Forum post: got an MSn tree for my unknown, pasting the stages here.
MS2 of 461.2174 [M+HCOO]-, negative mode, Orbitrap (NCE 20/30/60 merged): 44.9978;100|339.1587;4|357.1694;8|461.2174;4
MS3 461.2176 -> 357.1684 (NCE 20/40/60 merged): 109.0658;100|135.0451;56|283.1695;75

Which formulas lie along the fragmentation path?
C25H33O8- -(C4H8O3)-> C21H25O5-
Best-fit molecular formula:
C24H32O6
SMILES:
CC1(C)OC2CC3C4CCC5=CC(=O)C=CC5(C)C4C(O)CC3(C)C2(C(=O)CO)O1
Proposed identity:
Desonide
